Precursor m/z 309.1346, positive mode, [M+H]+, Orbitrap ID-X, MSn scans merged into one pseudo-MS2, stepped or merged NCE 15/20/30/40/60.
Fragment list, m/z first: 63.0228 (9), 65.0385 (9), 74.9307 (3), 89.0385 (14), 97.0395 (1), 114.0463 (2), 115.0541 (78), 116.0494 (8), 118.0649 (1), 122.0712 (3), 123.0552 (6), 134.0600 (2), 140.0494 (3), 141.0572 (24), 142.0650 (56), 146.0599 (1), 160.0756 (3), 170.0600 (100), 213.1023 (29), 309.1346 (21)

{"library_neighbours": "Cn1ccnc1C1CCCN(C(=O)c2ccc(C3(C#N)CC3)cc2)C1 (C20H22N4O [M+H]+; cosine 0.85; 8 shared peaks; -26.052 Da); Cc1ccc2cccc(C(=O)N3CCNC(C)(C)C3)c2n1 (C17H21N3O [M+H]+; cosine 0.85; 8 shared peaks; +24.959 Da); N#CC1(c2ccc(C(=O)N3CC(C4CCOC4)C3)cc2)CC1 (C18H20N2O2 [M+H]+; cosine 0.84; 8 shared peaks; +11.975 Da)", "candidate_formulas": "C17H16N4O2 (0.0 ppm), C9H18ClFN8O (-0.9 ppm), C11H21ClF4N2O (-1.7 ppm), C12H16F4N4O (+4.2 ppm), C10H13FN10O (+5.0 ppm); 19 CHNOPSFCl formulas within 5 ppm", "formula": "C17H16N4O2", "fragments": "213.1023 C13H13N2O+, 170.0600 C11H8NO+, 142.0650 C10H8N+, 141.0572 C10H7N+, 89.0385 C7H5+", "smiles": "O=C(NCCn1ncccc1=O)c1ccc(-n2cccc2)cc1"}
